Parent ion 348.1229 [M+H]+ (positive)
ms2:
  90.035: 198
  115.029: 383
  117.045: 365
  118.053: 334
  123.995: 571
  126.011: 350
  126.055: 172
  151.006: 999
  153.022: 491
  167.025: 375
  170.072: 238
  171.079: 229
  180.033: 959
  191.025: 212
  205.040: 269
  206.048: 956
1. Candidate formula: C16H18ClN5O2
2. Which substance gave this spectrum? 1-[1-(5-chloro-3-cyano-4-methylpyridin-2-yl)azetidin-3-yl]-N-methyl-5-oxopyrrolidine-3-carboxamide
3. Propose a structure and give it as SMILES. CNC(=O)C1CC(=O)N(C2CN(c3ncc(Cl)c(C)c3C#N)C2)C1
4. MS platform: Bruker timsTOF Pro 2
5. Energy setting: 60 eV
6. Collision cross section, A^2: 178.8
